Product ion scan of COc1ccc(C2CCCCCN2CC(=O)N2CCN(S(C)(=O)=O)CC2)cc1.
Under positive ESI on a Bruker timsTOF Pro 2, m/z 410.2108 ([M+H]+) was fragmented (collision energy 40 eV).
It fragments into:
30-100%:
121.066 [C8H9O+],218.155 [C14H20NO+]
5-30%:
84.081 [C5H10N+],145.066 [C10H9O+],159.081 [C11H11O+],161.097 [C11H13O+],165.070,187.113 [C13H15O+],410.211 [C20H32N3O4S+]
0-5%:
87.092 [C4H11N2+],147.081 [C10H11O+],172.089,175.112 [C12H15O+],189.127 [C13H17O+],201.128 [C14H17O+],220.168
Collision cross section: 194.4
